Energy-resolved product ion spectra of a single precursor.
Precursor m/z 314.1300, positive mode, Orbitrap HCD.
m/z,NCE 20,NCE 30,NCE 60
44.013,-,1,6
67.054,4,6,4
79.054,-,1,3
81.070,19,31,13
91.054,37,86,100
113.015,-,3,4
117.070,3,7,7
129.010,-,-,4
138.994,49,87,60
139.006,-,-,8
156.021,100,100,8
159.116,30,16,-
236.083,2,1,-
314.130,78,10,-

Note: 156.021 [C7H7ClNO+] is the top peak at low CE, replaced by 91.054 [C7H7+] once the energy is high.
{"adduct": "[M+H]+", "fragments": "159.116 C12H15+, 156.021 C7H7ClNO+, 138.994 C7H4ClO+, 91.054 C7H7+, 81.070 C6H9+", "formula": "C19H20ClNO", "smiles": "O=C(NCC1(c2ccccc2)CCCC1)c1ccc(Cl)cc1"}
